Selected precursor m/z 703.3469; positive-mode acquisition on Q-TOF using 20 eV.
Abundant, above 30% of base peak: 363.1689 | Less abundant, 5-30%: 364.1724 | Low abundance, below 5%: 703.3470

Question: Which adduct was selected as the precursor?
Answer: [2M+Na]+
Question: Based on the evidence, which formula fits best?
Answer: C20H24N2O3
Question: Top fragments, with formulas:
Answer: 363.1689 C20H24N2NaO3+
